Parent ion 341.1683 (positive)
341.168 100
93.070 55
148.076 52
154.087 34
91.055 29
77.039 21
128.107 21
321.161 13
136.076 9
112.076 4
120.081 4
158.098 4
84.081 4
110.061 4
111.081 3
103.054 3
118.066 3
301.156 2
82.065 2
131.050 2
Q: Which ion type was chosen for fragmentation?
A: [M+H]+
Q: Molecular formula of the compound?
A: C17H22F2N2O3
Q: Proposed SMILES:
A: O=C(NCCc1ccccc1OC(F)F)N1C2CCC1CC(O)C2
Q: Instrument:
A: Bruker timsTOF Pro 2
Q: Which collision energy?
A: stepped 20/40/60 eV
